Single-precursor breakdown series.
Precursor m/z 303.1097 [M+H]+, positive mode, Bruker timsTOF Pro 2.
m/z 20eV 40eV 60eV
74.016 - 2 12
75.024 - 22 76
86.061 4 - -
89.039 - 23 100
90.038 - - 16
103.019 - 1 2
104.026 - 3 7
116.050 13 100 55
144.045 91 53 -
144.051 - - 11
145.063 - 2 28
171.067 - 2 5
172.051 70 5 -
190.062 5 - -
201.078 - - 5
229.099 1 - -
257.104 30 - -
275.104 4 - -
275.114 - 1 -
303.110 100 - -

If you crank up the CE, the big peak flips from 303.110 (C14H15N4O4+) to 89.039 (C7H5+).
{"fragments": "257.104 C13H13N4O2+, 172.051 C9H6N3O+, 144.045 C9H6NO+, 116.050 C8H6N+, 89.039 C7H5+, 75.024 C6H3+, 74.016 C6H2+", "formula": "C14H14N4O4", "smiles": "O=C(O)C1CN(C(=O)c2cccc(-n3ccnn3)c2)CCO1"}
